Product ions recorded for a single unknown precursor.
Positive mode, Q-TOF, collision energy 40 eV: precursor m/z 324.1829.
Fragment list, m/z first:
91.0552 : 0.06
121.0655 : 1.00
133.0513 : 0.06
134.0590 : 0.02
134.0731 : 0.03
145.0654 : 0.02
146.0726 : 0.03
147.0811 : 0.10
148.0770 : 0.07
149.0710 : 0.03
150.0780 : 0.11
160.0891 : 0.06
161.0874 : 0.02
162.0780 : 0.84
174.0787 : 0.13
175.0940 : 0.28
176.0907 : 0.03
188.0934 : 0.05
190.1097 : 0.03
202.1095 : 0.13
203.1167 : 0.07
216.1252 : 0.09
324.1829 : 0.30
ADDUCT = [M+H]+
NEUTRAL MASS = 323.1746
PRECURSOR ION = C18H22N5O+
FRAGMENTS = 216.1252 C11H14N5+; 202.1095 C10H12N5+; 174.0787 C8H8N5+; 162.0780 C7H8N5+; 150.0780 C6H8N5+; 148.0770 C9H10NO+; 147.0811 C10H11O+; 121.0655 C8H9O+
DIAGNOSTIC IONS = 121.0655 = methoxybenzyl; 91.0552 = benzyl/tropylium
FORMULA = C18H21N5O
RDBE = 11
GROUPS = methoxy, aniline nitrogen, benzene ring, pyrrolidine, pyrazole, pyrimidine
SMILES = COc1ccc(CC2CCCN2c2ncnc3c2cnn3C)cc1
